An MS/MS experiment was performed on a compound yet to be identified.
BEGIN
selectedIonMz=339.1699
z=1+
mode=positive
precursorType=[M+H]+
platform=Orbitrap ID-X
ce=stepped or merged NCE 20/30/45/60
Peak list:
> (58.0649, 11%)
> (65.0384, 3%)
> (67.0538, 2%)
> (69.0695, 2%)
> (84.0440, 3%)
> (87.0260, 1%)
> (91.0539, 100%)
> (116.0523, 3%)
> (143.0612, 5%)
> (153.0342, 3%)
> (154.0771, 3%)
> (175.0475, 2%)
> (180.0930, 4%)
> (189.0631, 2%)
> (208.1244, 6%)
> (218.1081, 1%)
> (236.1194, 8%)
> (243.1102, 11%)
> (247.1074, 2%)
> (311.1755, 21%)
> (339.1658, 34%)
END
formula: C20H22N2O3
smiles: CCOc1ccc(N2C(=O)CC(N(C)Cc3ccccc3)C2=O)cc1
name: 3-[benzyl(methyl)amino]-1-(4-ethoxyphenyl)pyrrolidine-2,5-dione
